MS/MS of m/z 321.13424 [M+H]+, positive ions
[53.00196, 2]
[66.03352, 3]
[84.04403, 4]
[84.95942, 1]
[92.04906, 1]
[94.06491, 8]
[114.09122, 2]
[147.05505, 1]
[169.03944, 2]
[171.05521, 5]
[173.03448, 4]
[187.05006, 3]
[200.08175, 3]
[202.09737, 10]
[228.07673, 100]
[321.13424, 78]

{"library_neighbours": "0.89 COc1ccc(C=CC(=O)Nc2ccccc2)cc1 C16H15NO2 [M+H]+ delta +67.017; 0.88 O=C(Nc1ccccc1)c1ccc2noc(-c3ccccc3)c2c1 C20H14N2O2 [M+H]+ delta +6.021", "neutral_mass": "320.1273", "formula": "C18H16N4O2", "precursor_ion": "C18H17N4O2+", "fragments": "228.07673 C12H10N3O2+; 202.09737 C11H12N3O+; 171.05521 C10H7N2O+; 94.06491 C6H8N+", "smiles": "N(C(=O)Nc1cccc(-c2ccc(=O)n(C)n2)c1)c1ccccc1", "instrument": "Orbitrap ID-X", "collision_energy": "merged NCE 20/45/60"}
